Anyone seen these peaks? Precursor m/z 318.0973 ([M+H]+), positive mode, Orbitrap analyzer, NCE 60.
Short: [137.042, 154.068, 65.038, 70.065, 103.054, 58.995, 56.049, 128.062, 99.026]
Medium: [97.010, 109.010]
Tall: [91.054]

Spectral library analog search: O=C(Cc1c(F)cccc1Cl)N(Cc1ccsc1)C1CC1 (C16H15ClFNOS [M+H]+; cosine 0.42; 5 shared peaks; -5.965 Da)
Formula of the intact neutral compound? C17H19NOS2
Annotate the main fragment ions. 154.068 C8H12NS+, 137.042 C8H9S+, 109.010 C6H5S+, 97.010 C5H5S+, 91.054 C7H7+
Ring/double-bond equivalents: 9
SMILES: O=C(CSCc1ccccc1)NCC1(c2ccsc2)CC1
